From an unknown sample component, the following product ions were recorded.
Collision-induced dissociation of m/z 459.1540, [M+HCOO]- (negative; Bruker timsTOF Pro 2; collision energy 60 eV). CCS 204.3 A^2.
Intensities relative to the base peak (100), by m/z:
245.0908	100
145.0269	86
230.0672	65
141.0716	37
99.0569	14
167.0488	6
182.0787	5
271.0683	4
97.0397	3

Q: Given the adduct [M+HCOO]-, what is the neutral mass? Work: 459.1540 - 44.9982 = 414.1558 Da.
Even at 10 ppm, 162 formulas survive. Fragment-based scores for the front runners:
C19H27ClN2O6 +0.1 ppm, 100%
C23H21F3N2O2 +0.7 ppm, 100%
C16H21F3N8S -1.0 ppm, 100%
C21H18N8O2 +1.3 ppm, 100%
Tie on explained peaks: C23H21F3N2O2 vs C21H18N8O2. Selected C23H21F3N2O2 at +0.7 ppm, RDBE 13.
Peak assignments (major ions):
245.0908 C11H12F3N2O-, loss of C13H10O3
182.0787 C10H10F2N-, loss of C14H12FNO4
167.0488 C12H7O-, loss of C12H15F3N2O3
145.0269 C7H4F3-, loss of C17H18N2O4
99.0569 C4H7N2O-, loss of C20H15F3O3
Bond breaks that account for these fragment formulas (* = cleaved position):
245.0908 *NCC(=O)NC(C)c1cccc(C(F)(F)F)c1
167.0488 *C(=O)Cc1cccc2ccccc12
145.0269 *c1cccc(C(F)(F)F)c1
99.0569 *NCC(=O)NC(*)C
Result: 2-[2-(naphthalen-1-yl)acetamido]-N-{1-[3-(trifluoromethyl)phenyl]ethyl}acetamide | C23H21F3N2O2 | C(=O)(Cc1cccc2ccccc12)NCC(=O)NC(C)c1cccc(C(F)(F)F)c1
